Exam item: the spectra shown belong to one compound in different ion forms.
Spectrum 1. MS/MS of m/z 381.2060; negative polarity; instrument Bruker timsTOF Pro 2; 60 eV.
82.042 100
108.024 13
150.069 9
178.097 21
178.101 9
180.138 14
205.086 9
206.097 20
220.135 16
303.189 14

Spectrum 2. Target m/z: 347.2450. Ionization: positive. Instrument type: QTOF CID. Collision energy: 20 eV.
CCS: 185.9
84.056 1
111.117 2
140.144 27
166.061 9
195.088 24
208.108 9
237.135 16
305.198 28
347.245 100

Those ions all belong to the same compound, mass 346.2366 from 381.2060 as [M+Cl]-; 346.2377 from 347.2450 as [M+H]+.
{"formula": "C19H30N4O2", "fragments": "from the [M+H]+ precursor, 305.198 C16H25N4O2+, 237.135 C11H17N4O2+, 208.108 C10H14N3O2+, 195.088 C8H11N4O2+, 140.144 C9H18N+", "smiles": "CC1CCCC(N2CC(C(=O)Nc3ccnn3C(C)C)CC2=O)C1C"}
